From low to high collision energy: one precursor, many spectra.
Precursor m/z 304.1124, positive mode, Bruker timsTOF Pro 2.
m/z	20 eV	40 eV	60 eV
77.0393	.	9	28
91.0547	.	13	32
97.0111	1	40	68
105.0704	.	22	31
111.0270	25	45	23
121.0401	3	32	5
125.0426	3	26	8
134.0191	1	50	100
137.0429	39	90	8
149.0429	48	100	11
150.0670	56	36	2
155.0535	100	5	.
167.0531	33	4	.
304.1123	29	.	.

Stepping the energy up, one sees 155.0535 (C8H11OS+) lose its lead to 134.0191 (C8H6S+).
Name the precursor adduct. [M+H]+. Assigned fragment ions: 167.0531 C9H11OS+, 155.0535 C8H11OS+, 150.0670 C7H8N3O+, 149.0429 C9H9S+, 137.0429 C8H9S+, 134.0191 C8H6S+, 125.0426 C7H9S+, 121.0401 C6H5N2O+. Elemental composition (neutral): C15H17N3O2S. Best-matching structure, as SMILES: Cc1ccc(C(=O)NCC2(C)OCCc3sccc32)nn1.
